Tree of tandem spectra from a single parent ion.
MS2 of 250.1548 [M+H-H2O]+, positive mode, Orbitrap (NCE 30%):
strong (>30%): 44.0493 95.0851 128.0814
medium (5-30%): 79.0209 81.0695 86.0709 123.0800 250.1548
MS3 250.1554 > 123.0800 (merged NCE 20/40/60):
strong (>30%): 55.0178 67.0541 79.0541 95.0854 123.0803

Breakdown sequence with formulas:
C13H20N3O2+ -(C5H9N3O)-> C8H11O+
Question: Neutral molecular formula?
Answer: C13H21N3O3
Question: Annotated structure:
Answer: Cc1nc(CN(C)C(=O)CC2CCCCC2O)no1
